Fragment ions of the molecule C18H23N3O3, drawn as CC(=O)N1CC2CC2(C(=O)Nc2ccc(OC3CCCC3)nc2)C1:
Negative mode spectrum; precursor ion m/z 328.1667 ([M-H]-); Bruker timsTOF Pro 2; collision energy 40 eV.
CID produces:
[
108.0328(217) C5H4N2O-
109.0411(22) C5H5N2O-
135.0202(380) C6H3N2O2-
144.0453(36) C9H6NO-
173.0717(103) C10H9N2O-
187.0516(20) C10H7N2O2-
188.0597(23) C10H8N2O2-
200.0594(23) C11H8N2O2-
201.0667(31) C11H9N2O2-
202.0626(43)
215.0825(133) C12H11N2O2-
216.0787(477) C11H10N3O2-
244.0726(37) C12H10N3O3-
258.0888(636) C13H12N3O3-
259.0964(999) C13H13N3O3-
328.1668(24) C18H22N3O3-
]
Collision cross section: 194.2
